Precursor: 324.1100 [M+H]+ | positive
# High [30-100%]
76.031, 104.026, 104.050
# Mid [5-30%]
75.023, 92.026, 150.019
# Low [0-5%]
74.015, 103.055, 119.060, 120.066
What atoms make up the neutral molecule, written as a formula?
C16H13N5O3
The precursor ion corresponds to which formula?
C16H14N5O3+
Which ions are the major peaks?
150.019 C7H4NO3+; 104.050 C7H6N+; 76.031 C6H4+; 75.023 C6H3+
Give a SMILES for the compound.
O=C(NCc1nc(-c2ccccc2)n[nH]1)c1cccc([N+](=O)[O-])c1
Instrument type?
Bruker timsTOF Pro 2
Which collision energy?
60 eV
CCS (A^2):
181.0
